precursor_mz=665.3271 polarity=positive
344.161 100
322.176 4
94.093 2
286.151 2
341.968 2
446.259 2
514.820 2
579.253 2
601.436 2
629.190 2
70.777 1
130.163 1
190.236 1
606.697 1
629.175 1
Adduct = [2M+Na]+
Neutral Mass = 321.1689
Formula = C16H23N3O4
Rdbe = 7
Instrument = Bruker timsTOF Pro 2
Collision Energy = 20 eV
Ccs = 254.6
